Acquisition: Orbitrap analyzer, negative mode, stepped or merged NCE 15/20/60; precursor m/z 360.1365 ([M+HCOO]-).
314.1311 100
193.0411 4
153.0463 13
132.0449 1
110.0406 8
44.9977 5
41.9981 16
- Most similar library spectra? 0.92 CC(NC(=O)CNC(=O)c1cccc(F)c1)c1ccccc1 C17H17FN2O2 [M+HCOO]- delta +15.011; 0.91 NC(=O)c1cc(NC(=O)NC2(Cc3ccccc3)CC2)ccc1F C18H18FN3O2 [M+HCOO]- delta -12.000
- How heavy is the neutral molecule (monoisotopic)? 315.1383
- what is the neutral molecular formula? C17H18FN3O2
- Determine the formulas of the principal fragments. 314.1311 C17H17FN3O2-; 110.0406 C6H5FN-; 41.9981 CNO-
- Are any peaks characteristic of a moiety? 41.9981 = cyanate
- 2D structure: CCN(CC(=O)Nc1ccc(F)c(C(N)=O)c1)c1ccccc1
